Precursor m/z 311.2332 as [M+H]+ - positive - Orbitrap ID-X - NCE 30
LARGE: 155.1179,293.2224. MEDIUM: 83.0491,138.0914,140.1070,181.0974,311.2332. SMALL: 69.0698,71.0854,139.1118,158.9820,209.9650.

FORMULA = C17H30N2O3
SMILES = CCCCCC(O)CCC(=O)NNC1=CC(=O)CC(C)(C)C1
